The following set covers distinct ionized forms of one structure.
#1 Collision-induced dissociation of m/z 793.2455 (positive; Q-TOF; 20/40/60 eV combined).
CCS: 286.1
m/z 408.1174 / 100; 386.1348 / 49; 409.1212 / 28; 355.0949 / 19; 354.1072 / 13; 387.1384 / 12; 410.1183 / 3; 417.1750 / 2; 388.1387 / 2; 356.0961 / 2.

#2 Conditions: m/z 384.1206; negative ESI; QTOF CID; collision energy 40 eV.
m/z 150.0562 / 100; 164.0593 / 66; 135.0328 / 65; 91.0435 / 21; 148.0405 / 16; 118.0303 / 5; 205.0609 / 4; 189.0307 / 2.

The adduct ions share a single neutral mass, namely 385.1281 from 793.2455 as [2M+Na]+, 385.1279 from 384.1206 as [M-H]-.
formula	C19H19N3O6
fragments	from the [M-H]- precursor, 164.0593 C8H8N2O2-; 150.0562 C8H8NO2-; 148.0405 C8H6NO2-; 135.0328 C7H5NO2-; 91.0435 C6H5N-
smiles	CNC(=O)c1ccc(OC)c(NC(=O)C(=O)Nc2ccc(C(=O)OC)cc2)c1
name	methyl 4-({[2-methoxy-5-(methylcarbamoyl)phenyl]carbamoyl}formamido)benzoate
